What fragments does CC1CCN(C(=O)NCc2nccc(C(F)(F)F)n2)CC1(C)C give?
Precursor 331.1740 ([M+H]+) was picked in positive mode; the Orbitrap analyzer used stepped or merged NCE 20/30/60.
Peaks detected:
154.123 100 C9H16NO+
69.070 45 C5H9+
98.096 35 C6H12N+
331.175 21 C15H22F3N4O+
112.112 11 C7H14N+
55.054 9 C4H7+
128.143 8 C8H18N+
112.076 8 C6H10NO+
